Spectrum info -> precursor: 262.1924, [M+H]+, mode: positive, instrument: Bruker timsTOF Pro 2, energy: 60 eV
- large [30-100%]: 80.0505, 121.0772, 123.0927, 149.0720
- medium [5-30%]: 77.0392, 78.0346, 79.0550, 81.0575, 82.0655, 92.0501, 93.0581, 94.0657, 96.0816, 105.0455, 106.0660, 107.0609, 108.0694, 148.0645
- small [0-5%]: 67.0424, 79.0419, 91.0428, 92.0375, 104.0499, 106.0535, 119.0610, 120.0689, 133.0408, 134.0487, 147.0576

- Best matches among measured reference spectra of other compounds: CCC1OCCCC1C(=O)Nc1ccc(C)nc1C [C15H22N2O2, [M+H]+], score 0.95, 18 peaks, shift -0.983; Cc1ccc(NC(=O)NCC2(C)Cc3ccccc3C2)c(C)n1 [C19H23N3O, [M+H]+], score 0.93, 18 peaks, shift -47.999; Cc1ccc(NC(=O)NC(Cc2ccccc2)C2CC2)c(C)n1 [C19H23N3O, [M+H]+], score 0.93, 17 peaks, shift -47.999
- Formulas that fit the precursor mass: C13H28NO2P (-2.5 ppm), C15H23N3O (+3.9 ppm), C8H20FN9 (+9.8 ppm); 6 CHNOPSFCl formulas within 10 ppm
- Which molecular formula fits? C15H23N3O
- Main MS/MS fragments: 149.0720 C8H9N2O+, 123.0927 C7H11N2+, 121.0772 C7H9N2+
- What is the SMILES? Cc1nc(C)ccc1NC(=O)NC(C)(C)C1CCC1
- Proposed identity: 3-(2-cyclobutylpropan-2-yl)-1-(2,6-dimethylpyridin-3-yl)urea
